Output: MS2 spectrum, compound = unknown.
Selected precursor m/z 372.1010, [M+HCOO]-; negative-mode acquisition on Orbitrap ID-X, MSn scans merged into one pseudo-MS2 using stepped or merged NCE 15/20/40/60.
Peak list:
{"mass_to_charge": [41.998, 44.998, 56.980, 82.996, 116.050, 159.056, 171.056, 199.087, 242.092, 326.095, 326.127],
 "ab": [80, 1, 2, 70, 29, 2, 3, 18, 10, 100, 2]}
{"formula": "C17H17N3O2S", "class": "Indoles and derivatives / Indolecarboxylic acids and derivatives", "groups": "amide; benzene ring; indole; thiophene", "smiles": "O=C(NCCCNC(=O)c1cccs1)c1cc2ccccc2[nH]1"}
